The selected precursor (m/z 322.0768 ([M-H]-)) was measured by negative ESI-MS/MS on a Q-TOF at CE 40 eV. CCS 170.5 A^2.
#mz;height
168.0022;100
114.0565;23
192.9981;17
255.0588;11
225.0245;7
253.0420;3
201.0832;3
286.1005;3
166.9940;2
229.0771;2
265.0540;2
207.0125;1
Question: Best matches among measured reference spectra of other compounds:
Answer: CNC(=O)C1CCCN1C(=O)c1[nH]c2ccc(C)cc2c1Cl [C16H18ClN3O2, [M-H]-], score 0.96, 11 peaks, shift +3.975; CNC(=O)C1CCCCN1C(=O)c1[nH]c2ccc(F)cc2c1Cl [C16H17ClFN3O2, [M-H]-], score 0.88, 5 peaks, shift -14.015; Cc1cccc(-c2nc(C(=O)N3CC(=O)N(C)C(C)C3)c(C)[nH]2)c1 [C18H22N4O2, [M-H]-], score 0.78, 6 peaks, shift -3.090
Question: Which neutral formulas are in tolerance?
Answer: C10H12F3N5O4 (-0.2 ppm), C12H18FNO6S (+0.6 ppm), C15H15ClFN3O2 (+1.2 ppm), C11H17NO10 (-3.6 ppm), C21H10FN3 (-5.6 ppm); 63 CHNOPSFCl formulas within 10 ppm
Question: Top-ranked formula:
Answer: C15H15ClFN3O2
Question: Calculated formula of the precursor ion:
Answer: C15H14ClFN3O2-
Question: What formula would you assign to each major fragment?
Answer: 286.1005 C15H13FN3O2-, 253.0420 C14H6FN2O2-, 225.0245 C10H7ClFN2O-, 201.0832 C12H10FN2-, 192.9981 C9H3ClFN2-, 168.0022 C8H4ClFN-
Question: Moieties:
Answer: amide; benzene ring; indole; pyrrolidine; aryl fluoride; aryl chloride
Question: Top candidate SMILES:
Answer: CNC(=O)C1CCCN1C(=O)c1[nH]c2ccc(F)cc2c1Cl
